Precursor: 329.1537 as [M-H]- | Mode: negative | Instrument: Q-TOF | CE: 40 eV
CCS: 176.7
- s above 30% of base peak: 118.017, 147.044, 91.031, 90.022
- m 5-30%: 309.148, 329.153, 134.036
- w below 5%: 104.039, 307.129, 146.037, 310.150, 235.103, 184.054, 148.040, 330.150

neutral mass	330.1604
fragments	309.148 C16H17N6O-; 134.036 C6H4N3O-; 91.031 C5H3N2-
formula	C16H19FN6O
rdbe	10
smiles	C(=O)(NCC1CC(F)CN1Cc1cnn(C)c1)c1cc(C#N)c[nH]1
